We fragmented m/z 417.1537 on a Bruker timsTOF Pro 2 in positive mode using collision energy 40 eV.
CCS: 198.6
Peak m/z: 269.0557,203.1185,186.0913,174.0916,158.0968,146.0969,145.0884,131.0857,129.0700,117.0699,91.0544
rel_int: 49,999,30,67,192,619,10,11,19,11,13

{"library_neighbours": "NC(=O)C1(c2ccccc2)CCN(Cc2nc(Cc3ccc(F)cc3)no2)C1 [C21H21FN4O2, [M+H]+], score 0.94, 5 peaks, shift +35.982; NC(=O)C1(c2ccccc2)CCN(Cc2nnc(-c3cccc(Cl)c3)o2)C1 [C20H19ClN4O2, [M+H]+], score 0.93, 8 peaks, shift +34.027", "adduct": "[M+H]+", "formula": "C21H19F3N4O2", "precursor_ion": "C21H20F3N4O2+", "smiles": "n1c(-c2cccc(C(F)(F)F)c2)noc1CN1CCC(C(N)=O)(c2ccccc2)C1", "name": "3-phenyl-1-({3-[3-(trifluoromethyl)phenyl]-1,2,4-oxadiazol-5-yl}methyl)pyrrolidine-3-carboxamide"}
